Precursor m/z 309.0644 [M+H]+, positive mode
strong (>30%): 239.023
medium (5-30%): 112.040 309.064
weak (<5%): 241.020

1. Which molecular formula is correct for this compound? C14H13ClN2O4
2. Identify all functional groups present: amide, pyridine, furan, aryl chloride
3. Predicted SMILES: C1(Oc2cc(NC(=O)c3ccoc3Cl)ccn2)CCOC1
4. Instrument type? Bruker timsTOF Pro 2
5. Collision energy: 20 eV
6. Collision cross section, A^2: 168.9
